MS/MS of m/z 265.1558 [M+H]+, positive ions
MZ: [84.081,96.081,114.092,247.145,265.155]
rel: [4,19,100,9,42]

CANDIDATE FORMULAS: C7H20N8OS (+1.7 ppm), C13H25ClO3 (-2.6 ppm), C14H20N2O3 (+4.3 ppm), C9H21ClN6O (+7.5 ppm); 12 CHNOPSFCl formulas within 10 ppm
FORMULA: C14H20N2O3
FRAGMENTS: 247.145 C14H19N2O2+, 114.092 C6H12NO+, 96.081 C6H10N+, 84.081 C5H10N+
NEUTRAL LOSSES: H2O (water) to 247.145
DIAGNOSTIC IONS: 84.081 = tetrahydropyridinium (piperidine type)
SMILES: COc1cccc(NC(=O)CN2CCCC(O)C2)c1
INSTRUMENT: Bruker timsTOF Pro 2
COLLISION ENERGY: stepped 20/40/60 eV
CCS: 166.0
